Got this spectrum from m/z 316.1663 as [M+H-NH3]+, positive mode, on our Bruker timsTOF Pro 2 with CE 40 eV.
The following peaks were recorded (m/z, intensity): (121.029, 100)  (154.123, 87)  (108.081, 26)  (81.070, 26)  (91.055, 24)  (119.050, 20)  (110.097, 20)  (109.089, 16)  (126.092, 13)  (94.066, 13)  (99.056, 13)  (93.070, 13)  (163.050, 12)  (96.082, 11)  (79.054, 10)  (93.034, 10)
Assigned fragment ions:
154.123 C9H16NO+; 121.029 C7H5O2+; 119.050 C8H7O+; 110.097 C7H12N+; 109.089 C7H11N+; 108.081 C7H10N+; 91.055 C7H7+; 81.070 C6H9+
Can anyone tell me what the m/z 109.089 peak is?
C7H11N+
Assigned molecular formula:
C17H24N4O3
Groups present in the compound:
amide, phenol, tertiary amine, pyridine, piperidine, pyrrolidine
What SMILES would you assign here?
Cc1cc(C(=O)N2CCC(N3CCCC3C(N)=O)CC2)cc(O)n1
Which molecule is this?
1-[1-(2-hydroxy-6-methylpyridine-4-carbonyl)piperidin-4-yl]pyrrolidine-2-carboxamide
